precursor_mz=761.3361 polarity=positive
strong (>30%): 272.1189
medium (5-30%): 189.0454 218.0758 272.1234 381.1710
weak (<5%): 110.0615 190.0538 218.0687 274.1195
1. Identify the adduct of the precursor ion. [2M+H]+
2. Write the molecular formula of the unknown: C21H21FN4O2
3. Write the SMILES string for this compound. Cc1cccnc1OC1CCN(C(=O)c2ccn(-c3ccccc3F)n2)CC1
4. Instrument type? Bruker timsTOF Pro 2
5. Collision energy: 40 eV
6. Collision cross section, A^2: 282.3
